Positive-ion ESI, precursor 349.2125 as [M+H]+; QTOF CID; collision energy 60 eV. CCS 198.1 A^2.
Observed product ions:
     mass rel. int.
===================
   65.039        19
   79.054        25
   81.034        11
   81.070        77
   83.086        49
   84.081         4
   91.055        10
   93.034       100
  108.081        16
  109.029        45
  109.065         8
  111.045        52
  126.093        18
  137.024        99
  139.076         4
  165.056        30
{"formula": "C19H28N2O4", "smiles": "CCCOc1ccc(C(=O)NC2CCC(C(N)=O)CC2)cc1OCC"}
